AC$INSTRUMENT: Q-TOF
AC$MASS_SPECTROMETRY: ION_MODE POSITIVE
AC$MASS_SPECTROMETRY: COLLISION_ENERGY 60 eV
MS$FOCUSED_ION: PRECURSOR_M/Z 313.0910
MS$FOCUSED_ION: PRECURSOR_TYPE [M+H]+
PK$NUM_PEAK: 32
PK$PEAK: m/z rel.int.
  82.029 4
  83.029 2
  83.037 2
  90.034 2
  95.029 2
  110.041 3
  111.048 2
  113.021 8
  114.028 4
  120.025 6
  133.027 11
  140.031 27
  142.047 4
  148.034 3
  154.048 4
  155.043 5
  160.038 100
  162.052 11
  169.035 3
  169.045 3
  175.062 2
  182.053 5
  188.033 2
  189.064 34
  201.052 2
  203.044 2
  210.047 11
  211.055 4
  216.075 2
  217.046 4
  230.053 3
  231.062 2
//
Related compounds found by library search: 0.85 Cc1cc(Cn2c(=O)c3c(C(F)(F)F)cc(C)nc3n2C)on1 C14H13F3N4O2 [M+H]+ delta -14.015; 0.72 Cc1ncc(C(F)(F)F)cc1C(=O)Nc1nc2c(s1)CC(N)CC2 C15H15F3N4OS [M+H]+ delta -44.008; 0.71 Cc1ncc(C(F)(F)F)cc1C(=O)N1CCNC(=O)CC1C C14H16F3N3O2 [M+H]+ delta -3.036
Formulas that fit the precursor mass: C13H11F3N4O2 (+1.0 ppm), C11H8N10O2 (+1.8 ppm), C15H20O3S2 (-5.3 ppm), C13H17ClN4OS (+8.2 ppm); 62 CHNOPSFCl formulas within 10 ppm
Neutral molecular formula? C13H11F3N4O2
SMILES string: Cc1cc(C(F)(F)F)c2c(=O)n(Cc3ccon3)n(C)c2n1
Assigned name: 1,6-dimethyl-2-[(1,2-oxazol-3-yl)methyl]-4-(trifluoromethyl)-1H,2H,3H-pyrazolo[3,4-b]pyridin-3-one
